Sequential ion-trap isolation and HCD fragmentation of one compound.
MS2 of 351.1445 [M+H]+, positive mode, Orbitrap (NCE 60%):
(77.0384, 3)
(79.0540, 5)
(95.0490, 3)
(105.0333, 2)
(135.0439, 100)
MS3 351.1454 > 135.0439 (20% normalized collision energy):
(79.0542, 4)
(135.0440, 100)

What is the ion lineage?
C19H19N4O3+ -(C11H12N4O)-> C8H7O2+
1. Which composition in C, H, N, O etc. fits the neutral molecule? C19H18N4O3
2. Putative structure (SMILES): COc1cccc(-c2cc(NCc3ccc4c(c3)OCO4)nc(N)n2)c1
